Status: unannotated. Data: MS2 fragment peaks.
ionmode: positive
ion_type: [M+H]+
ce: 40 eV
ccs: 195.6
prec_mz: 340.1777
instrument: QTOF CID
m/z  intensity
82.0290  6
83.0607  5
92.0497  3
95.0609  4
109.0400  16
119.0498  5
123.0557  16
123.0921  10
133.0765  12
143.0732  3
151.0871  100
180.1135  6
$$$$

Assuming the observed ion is [M+H]+, M is 340.1777 - 1.0073 = 339.1704 Da.
10 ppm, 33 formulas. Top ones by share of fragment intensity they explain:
C15H22FN5O3 -0.7 ppm, 100%
C16H26N3O3P -2.2 ppm, 100%
C18H21N5O2 +2.6 ppm, 100%
C17H26ClN3O2 -2.7 ppm, 100%
C15H25N5O2S -7.3 ppm, 100%
Tie-break: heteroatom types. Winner C18H21N5O2 (+2.6 ppm, RDBE 11); runner-up C15H22FN5O3 needs more element kinds.
Peak-by-peak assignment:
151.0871 C8H11N2O+, loss of C10H11N3O
133.0765 C8H9N2+, loss of C10H13N3O2
123.0921 C7H11N2+, loss of C11H11N3O2
123.0557 C6H7N2O+, loss of C12H15N3O
109.0400 C5H5N2O+, loss of C13H17N3O
Everything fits N(Cc1noc(-c2ccccc2C)n1)C(=O)c1cn(C)nc1C(C)C, a C18H21N5O2 molecule.
Some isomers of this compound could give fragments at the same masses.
